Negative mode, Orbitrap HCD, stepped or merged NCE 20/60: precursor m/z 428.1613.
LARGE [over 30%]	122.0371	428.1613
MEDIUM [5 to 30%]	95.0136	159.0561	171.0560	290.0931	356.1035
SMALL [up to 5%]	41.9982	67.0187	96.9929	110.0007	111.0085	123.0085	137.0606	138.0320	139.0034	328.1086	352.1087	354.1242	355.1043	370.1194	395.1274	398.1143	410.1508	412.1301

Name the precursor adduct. [M-H]-. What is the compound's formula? C25H23N3O4. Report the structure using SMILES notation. COc1cc(OC)cc(C(=O)Nc2ccc(-n3c(C)nc4ccccc4c3=O)cc2C)c1.
